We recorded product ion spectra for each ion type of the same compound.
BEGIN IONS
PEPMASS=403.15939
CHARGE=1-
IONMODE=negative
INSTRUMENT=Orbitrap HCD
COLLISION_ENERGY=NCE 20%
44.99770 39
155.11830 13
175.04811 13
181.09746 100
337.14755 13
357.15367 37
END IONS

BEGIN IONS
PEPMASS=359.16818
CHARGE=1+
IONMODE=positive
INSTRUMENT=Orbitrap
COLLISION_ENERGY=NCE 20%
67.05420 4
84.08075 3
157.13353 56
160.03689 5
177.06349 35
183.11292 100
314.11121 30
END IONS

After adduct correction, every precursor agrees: 358.1612 from 403.15939 as [M+HCOO]-, 358.1609 from 359.16818 as [M+H]+.
{"formula": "C16H21F3N4O2", "fragments": "from the [M+H]+ precursor, 314.11121 C14H15F3N3O2+; 183.11292 C9H15N2O2+; 177.06349 C7H8F3N2+; 160.03689 C7H5F3N+; 157.13353 C8H17N2O+", "smiles": "CCNC(=O)C1(CNC(=O)NCc2cnccc2C(F)(F)F)CCC1"}
